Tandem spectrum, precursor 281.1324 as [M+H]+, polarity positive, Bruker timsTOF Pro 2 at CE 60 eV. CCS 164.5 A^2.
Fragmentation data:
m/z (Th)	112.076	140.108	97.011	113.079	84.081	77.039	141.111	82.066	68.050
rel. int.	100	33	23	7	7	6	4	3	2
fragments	140.108 C8H14NO+, 112.076 C6H10NO+, 97.011 C5H5S+
formula	C14H20N2O2S
rdbe	6
groups	amide; tertiary amine; morpholine; thiophene
smiles	O=C(NCc1cccs1)C1(N2CCOCC2)CCC1
